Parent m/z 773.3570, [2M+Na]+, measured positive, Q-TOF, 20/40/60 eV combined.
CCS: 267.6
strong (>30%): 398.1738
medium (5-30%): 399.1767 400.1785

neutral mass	375.1834
formula	C24H25NO3
